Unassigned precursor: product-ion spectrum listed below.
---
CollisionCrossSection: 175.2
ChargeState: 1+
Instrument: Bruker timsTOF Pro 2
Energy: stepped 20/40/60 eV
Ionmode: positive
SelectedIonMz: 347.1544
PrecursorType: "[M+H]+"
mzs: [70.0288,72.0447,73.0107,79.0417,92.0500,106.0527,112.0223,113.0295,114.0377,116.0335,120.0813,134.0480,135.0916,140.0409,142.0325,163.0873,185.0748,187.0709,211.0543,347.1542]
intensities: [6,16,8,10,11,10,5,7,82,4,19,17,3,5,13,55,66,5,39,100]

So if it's [M+H]+, the molecule itself is 347.1544 - 1.0073 = 346.1471 Da.
Formula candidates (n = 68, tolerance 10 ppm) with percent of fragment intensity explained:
C14H23FN4O3S -1.1 ppm, 100%
C17H22N4O2S +2.2 ppm, 99%
C15H27N2O3PS -2.5 ppm, 100%
Tied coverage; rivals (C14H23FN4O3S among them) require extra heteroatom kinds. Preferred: C17H22N4O2S, +2.2 ppm, RDBE 9.
Observed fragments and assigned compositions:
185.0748 C8H13N2OS+, loss of C9H10N2O
163.0873 C9H11N2O+, loss of C8H12N2OS
134.0480 C7H6N2O+, loss of C10H17N2OS
120.0813 C8H10N+, loss of C9H13N3O2S
114.0377 C5H8NS+, loss of C12H15N3O2
Our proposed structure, CCC(NC(=O)N1CCOC(c2nc(C)cs2)C1)c1ccncc1, matches the formula C17H22N4O2S.
